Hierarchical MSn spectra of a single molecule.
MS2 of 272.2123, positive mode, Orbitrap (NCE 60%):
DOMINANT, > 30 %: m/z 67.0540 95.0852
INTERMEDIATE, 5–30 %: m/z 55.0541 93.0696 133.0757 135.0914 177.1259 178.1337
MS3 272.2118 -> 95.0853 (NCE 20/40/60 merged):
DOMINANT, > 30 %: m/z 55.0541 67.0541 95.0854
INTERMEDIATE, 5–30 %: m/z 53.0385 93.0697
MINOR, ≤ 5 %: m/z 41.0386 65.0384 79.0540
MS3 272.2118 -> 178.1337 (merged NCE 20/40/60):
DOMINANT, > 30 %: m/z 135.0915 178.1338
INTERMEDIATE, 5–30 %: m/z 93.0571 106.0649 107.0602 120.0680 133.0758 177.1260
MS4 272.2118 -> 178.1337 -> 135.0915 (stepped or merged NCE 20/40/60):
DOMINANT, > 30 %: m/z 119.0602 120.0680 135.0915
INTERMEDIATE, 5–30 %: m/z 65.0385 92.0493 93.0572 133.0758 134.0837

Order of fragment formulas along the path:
C17H26N3+ -(C10H15N3)-> C7H11+
C17H26N3+ -(C7H10)-> C10H16N3+ -(C2H5N)-> C8H11N2+
Precursor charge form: [M+H]+. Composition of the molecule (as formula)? C17H25N3. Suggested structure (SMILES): Nc1ccc(N2CCN(C3CC4CCC3C4)CC2)cc1.
